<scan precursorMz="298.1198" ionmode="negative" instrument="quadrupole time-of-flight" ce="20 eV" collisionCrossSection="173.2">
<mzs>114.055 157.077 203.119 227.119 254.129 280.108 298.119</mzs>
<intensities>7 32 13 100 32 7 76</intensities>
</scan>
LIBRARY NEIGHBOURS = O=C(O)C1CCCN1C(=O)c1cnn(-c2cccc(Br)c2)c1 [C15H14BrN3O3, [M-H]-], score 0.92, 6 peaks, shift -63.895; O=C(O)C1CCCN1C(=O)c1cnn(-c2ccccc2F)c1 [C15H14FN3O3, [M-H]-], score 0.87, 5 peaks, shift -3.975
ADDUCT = [M-H]-
NEUTRAL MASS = 299.1270
CANDIDATE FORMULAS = C16H17N3O3 (+0.3 ppm), C11H18ClN7O (+3.1 ppm), C16H20ClF2N (+6.2 ppm), C8H22ClN7OS (-8.1 ppm); 33 CHNOPSFCl formulas within 10 ppm
FORMULA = C16H17N3O3
SMILES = Cc1ccccc1-n1cc(C(=O)N2CCCC2C(=O)O)cn1
